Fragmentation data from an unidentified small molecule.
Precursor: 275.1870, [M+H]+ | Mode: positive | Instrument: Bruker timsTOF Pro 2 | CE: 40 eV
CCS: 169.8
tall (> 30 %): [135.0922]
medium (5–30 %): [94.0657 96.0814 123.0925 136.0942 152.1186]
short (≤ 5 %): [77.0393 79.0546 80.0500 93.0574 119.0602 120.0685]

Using [M+H]+, the arithmetic 275.1870 - 1.0073 gives 274.1797 Da for M.
8 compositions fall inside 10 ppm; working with C15H22N4O (+1.3 ppm; RDBE 7).
Assign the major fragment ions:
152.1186 C8H14N3+, loss of C7H9NO
135.0922 C8H11N2+, loss of C7H12N2O
123.0925 C7H11N2+, loss of C8H12N2O
96.0814 C6H10N+, loss of C9H13N3O
94.0657 C6H8N+, loss of C9H15N3O
Substructure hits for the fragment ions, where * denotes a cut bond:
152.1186 *NCc1cc(C2CC2)nn1C
135.0922 *Cc1cc(C2CC2)nn1C
123.0925 *c1cc(C2CC2)nn1C
96.0814 *C12CCC1CNC2
Solution: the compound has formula C15H22N4O and SMILES Cn1nc(C2CC2)cc1CNC(=O)C12CCC1CNC2.
